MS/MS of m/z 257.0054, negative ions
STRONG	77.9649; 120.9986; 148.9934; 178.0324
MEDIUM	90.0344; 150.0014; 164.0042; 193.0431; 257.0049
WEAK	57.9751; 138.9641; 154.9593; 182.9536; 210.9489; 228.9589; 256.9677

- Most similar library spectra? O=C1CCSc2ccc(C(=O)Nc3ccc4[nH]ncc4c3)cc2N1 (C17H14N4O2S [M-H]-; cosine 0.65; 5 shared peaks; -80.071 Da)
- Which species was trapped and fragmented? [M-H]-
- Possible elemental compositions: C7H12FO5PS (-0.1 ppm), C8H12ClFO4S (-0.8 ppm), C9H10N2O3S2 (-2.4 ppm), C9H5ClF2N4O (+2.6 ppm), C9H4F6O2 (+4.4 ppm); 22 CHNOPSFCl formulas within 5 ppm
- Top-ranked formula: C9H10N2O3S2
- Is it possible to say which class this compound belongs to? Benzothiazoles
- Structure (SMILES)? CCOc1ccc2nc(S(N)(=O)=O)sc2c1
- Which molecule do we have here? ethoxzolamide
- Which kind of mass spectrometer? Orbitrap ID-X
- Energy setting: merged NCE 20/30/60
